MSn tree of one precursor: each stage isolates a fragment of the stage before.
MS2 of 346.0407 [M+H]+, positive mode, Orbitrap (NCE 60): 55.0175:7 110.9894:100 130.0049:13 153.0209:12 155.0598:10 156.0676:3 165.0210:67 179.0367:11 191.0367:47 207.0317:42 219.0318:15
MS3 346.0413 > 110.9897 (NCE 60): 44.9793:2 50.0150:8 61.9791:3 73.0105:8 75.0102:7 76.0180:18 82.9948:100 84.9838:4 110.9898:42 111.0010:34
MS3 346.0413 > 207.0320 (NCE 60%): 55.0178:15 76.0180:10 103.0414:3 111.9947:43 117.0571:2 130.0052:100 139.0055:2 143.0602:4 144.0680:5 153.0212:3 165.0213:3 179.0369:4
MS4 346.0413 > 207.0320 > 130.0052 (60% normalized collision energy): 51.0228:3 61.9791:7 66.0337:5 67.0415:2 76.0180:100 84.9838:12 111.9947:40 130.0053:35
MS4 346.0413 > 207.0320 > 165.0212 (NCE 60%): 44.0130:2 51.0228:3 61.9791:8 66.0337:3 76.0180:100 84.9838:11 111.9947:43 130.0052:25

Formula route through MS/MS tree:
C16H13ClN3O2S+ -(C11H10ClN3O)-> C5H3OS+
C16H13ClN3O2S+ -(C6H5NOS)-> C10H8ClN2O+ -(C2H2O)-> C8H6ClN2+
formula	C16H12ClN3O2S
smiles	O=C(c1ccsc1)N1CCc2nc3ccc(Cl)cn3c(=O)c2C1
